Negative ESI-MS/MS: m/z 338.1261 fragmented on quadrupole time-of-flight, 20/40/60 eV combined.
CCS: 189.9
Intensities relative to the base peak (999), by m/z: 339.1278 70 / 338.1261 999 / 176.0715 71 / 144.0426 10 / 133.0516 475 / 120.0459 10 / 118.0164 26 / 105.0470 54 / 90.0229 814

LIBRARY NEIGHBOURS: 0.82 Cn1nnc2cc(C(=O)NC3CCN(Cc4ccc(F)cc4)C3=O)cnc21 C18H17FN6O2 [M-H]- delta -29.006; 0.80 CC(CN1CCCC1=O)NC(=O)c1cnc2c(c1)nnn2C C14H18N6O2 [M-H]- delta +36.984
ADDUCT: [M-H]-
NEUTRAL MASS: 339.1331
FORMULA: C17H17N5O3
SMILES: Cn1nnc2cc(C(=O)NCc3ccc4c(c3)OCCCO4)cnc21
